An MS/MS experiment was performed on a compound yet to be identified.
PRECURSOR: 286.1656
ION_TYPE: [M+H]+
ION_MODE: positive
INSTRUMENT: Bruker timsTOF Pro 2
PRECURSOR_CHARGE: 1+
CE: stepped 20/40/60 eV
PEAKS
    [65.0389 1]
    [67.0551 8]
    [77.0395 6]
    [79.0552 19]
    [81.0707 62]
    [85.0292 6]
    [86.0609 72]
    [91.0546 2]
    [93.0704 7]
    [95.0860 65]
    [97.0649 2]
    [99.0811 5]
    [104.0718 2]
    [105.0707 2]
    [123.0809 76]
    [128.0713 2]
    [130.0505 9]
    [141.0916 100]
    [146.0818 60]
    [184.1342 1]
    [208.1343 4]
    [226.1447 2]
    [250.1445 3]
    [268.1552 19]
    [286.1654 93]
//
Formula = C14H23NO5
Smiles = CC1CCC(CCC(=O)N2CCOCC2CC(=O)O)O1
